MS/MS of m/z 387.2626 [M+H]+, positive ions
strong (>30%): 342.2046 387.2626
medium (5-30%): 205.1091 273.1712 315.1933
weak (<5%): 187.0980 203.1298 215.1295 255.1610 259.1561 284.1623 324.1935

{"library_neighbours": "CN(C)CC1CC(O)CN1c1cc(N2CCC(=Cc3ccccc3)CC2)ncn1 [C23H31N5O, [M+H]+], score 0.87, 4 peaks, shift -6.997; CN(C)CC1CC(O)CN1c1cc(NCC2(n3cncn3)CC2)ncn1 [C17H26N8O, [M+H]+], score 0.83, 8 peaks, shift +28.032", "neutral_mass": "386.2543", "formula": "C19H30N8O", "fragments": "342.2046 C17H24N7O+; 324.1935 C17H22N7+; 273.1712 C15H21N4O+; 255.1610 C15H19N4+; 205.1091 C10H13N4O+", "rdbe": "9", "groups": "alcohol, tertiary amine, piperidine, pyrrolidine, pyrimidine", "smiles": "CN(C)CC1CC(O)CN1c1cc(N2CCC(Cn3cncn3)CC2)ncn1", "instrument": "Bruker timsTOF Pro 2", "collision_energy": "stepped 20/40/60 eV", "ccs": "199.3"}
